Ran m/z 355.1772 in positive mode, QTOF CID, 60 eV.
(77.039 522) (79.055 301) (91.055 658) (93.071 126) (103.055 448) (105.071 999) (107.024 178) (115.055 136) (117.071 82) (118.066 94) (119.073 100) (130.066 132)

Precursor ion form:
[M+H]+
Formula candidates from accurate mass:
C19H22N4O3 (+2.1 ppm), C11H23F5N4O3 (+2.5 ppm), C24H22N2O (-9.3 ppm); 51 CHNOPSFCl formulas within 10 ppm
Empirical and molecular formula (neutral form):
C19H22N4O3
Best-matching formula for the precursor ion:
C19H23N4O3+
Best-matching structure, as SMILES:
Cc1noc2ncnc(NCc3ccc(COC4CCOCC4)cc3)c12
Name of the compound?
3-methyl-N-({4-[(oxan-4-yloxy)methyl]phenyl}methyl)-[1,2]oxazolo[5,4-d]pyrimidin-4-amine
